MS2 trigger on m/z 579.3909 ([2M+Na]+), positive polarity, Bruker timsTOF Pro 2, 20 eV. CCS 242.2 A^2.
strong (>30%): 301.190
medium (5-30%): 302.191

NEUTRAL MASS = 278.1994
FORMULA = C16H26N2O2
PRECURSOR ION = C32H52N4NaO4+
